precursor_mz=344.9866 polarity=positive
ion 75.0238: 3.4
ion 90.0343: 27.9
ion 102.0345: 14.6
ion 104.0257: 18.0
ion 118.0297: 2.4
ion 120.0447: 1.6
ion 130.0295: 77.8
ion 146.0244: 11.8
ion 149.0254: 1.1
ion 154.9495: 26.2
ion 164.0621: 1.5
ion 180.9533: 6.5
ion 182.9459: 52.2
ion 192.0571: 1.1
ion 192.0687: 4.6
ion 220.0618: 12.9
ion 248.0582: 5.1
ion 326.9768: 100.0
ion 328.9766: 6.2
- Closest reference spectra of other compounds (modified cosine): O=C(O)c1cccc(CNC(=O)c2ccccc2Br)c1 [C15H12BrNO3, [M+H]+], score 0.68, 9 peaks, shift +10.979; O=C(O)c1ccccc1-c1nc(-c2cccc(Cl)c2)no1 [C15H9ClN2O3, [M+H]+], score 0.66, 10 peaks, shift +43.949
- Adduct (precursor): [M+H]+
- Neutral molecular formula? C15H9BrN2O3
- Which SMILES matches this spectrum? O=C(O)c1ccccc1-c1nnc(-c2ccc(Br)cc2)o1
- Instrument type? Bruker timsTOF Pro 2
- CE: 40 eV
- CCS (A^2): 167.0
